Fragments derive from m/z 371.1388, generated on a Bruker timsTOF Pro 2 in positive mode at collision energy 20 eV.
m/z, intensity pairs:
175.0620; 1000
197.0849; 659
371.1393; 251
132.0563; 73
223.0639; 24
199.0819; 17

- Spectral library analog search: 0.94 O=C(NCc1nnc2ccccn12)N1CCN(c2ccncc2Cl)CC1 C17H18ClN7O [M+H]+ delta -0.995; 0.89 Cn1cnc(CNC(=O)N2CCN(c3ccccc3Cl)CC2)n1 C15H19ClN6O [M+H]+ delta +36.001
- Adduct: [M+H]+
- Top-ranked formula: C18H19ClN6O
- What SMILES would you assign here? O=C(NCc1nnc2ccccn12)N1CCN(c2ccccc2Cl)CC1
